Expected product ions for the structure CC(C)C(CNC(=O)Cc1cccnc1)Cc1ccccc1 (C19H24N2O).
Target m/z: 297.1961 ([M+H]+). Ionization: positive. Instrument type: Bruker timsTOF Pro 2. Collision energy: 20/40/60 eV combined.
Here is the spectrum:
strong (>30%): 93.0577 [C6H7N+] 120.0451 [C7H6NO+] 297.1972 [C19H25N2O+]
medium (5-30%): 91.0547 [C7H7+] 92.0507 [C6H6N+] 137.0716 [C7H9N2O+] 191.1187 [C11H15N2O+]
Collision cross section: 177.7
